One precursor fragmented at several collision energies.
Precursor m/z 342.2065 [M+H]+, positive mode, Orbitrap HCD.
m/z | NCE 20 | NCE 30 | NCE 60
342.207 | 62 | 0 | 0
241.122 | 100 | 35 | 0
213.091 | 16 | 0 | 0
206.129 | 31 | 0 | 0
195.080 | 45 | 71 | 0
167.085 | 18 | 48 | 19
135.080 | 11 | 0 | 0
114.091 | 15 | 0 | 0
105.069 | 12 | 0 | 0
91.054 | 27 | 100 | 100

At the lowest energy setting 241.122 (C16H17O2+) is the base peak; at the highest, 91.054 (C7H7+) is.
fragments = 241.122 C16H17O2+, 213.091 C14H13O2+, 195.080 C14H11O+, 167.085 C13H11+, 135.080 C9H11O+, 114.091 C6H12NO+, 105.069 C8H9+, 91.054 C7H7+
formula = C21H27NO3
smiles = CCOc1cccc(CNCC2CCCO2)c1OCc1ccccc1
